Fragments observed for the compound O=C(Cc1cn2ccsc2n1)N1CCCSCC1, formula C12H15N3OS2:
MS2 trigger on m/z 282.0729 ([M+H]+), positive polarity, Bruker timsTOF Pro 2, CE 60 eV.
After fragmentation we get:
ABUNDANT: 111.0015 137.0173 [C6H5N2S+] | LESS ABUNDANT: 110.0063 [C5H4NS+] 139.0132 | LOW ABUNDANCE: 90.0373 [C3H8NS+] 112.9976 118.0687 [C5H12NS+]
Ion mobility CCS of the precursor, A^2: 163.6
